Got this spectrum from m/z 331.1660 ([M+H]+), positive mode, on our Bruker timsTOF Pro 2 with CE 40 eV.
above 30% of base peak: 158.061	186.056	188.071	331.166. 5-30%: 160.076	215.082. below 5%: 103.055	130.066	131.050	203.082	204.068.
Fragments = 215.082 C12H11N2O2+; 188.071 C11H10NO2+; 186.056 C11H8NO2+; 160.076 C10H10NO+; 158.061 C10H8NO+; 130.066 C9H8N+
Formula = C18H22N2O4
Smiles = Cc1nc2ccc(O)cc2cc1C(=O)NCC1(CCO)CCOC1
